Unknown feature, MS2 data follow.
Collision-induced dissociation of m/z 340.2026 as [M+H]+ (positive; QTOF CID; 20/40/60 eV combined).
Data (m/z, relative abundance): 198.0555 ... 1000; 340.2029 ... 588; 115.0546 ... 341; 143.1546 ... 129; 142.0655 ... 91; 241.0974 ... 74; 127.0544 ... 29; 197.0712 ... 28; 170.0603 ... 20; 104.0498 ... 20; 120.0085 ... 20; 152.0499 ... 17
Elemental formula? C20H25N3O2
SMILES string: C(C)(C)CN1CCN(C(=O)c2ccc(-c3ccccc3)[nH]c2=O)CC1
